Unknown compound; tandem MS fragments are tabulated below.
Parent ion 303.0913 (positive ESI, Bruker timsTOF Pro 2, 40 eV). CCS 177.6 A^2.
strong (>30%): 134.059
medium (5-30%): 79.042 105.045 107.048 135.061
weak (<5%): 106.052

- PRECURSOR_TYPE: [M+H]+
- Which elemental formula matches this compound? C14H14N4O2S
- Inferred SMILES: CCc1ccc(S(=O)(=O)Nc2ccc3[nH]nnc3c2)cc1
